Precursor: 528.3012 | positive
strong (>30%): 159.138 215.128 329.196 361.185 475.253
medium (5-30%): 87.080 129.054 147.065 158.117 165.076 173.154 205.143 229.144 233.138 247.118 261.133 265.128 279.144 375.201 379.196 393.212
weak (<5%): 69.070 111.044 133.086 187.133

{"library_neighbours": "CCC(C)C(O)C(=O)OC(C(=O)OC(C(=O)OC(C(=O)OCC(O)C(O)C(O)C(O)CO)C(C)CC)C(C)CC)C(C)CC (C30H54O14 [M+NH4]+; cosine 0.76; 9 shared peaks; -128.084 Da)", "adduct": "[M+NH4]+", "formula": "C23H42O12", "fragments": "361.185 C17H29O8+, 215.128 C11H19O4+, 159.138 C9H19O2+", "class": "Peptidomimetics / Depsipeptides", "smiles": "C(O)(CO)C(O)C(O)C(O)COC(=O)C(OC(=O)C(OC(=O)C(O)C(C)CC)C(C)C)C(C)CC", "instrument": "Orbitrap ID-X", "collision_energy": "NCE 20"}
